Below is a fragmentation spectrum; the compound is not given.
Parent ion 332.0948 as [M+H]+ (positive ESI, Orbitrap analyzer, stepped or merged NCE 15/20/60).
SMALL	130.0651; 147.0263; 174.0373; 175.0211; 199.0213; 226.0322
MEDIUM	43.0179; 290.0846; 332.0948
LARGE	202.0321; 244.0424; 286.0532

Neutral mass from [M+H]+: 332.0948 - 1.0073 = 331.0875 Da.
Formula: C17H17NO4S, -0.9 ppm, RDBE 10 (one of 35 candidates at 5 ppm).
Proposed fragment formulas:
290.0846 C15H16NO3S+, loss of ketene (C2H2O)
286.0532 C15H12NO3S+, loss of ethanol (C2H6O)
244.0424 C13H10NO2S+, loss of C4H8O2
43.0179 C2H3O+, loss of C15H15NO3S
Bond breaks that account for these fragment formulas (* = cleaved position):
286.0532 *C(=O)c1c(NC(C)=O)sc(C(C)=O)c1-c1ccccc1
The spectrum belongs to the C17H17NO4S compound CCOC(=O)c1c(NC(C)=O)sc(C(C)=O)c1-c1ccccc1.
